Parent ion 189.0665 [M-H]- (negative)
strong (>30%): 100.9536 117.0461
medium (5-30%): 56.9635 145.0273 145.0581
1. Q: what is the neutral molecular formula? C10H10N2O2
2. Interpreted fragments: 117.0461 C7H5N2-
3. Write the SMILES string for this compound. CC(C(=O)O)n1cnc2ccccc21
4. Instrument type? Orbitrap ID-X
5. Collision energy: 30% (normalized)
